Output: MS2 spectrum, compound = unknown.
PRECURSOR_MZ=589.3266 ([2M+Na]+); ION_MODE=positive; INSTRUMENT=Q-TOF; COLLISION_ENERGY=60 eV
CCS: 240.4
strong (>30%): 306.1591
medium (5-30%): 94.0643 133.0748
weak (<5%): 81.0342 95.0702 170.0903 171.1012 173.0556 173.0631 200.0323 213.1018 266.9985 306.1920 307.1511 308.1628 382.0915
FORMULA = C17H21N3O
NAME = 3-[(1-methyl-1H-pyrrol-3-yl)methyl]-1-(2-methyl-2,3-dihydro-1H-inden-2-yl)urea
SMILES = c1cccc2c1CC(C)(NC(=O)NCc1ccn(C)c1)C2
